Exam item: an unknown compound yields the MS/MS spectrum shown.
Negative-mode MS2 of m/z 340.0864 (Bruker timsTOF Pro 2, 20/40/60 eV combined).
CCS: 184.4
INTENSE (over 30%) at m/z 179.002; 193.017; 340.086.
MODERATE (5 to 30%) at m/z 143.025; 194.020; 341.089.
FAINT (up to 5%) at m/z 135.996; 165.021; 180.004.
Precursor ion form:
[M-H]-
Determine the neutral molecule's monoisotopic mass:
341.0931
Determine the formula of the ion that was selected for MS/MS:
C18H15ClN3O2-
MS2 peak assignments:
193.017 C9H6ClN2O-, 179.002 C8H4ClN2O-, 143.025 C8H3N2O-
Write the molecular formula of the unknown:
C18H16ClN3O2
What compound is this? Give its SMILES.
C(=O)(Cn1cnc2cc(Cl)ccc2c1=O)Nc1cc(C)ccc1C
Which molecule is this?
2-(7-chloro-4-oxo-3,4-dihydroquinazolin-3-yl)-N-(2,5-dimethylphenyl)acetamide
